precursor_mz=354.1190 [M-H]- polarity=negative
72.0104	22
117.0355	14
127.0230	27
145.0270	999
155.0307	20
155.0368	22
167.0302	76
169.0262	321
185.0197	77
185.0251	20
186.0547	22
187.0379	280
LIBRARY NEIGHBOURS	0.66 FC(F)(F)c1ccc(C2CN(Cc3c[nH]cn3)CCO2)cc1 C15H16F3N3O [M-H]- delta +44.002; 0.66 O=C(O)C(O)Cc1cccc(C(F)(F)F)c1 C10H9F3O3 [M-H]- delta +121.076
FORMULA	C15H16F3N5O2
SMILES	CC1COC(c2cccc(C(F)(F)F)c2)CN1C(=O)Cn1cnnn1
INSTRUMENT	Bruker timsTOF Pro 2
COLLISION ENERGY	60 eV
CCS	185.5
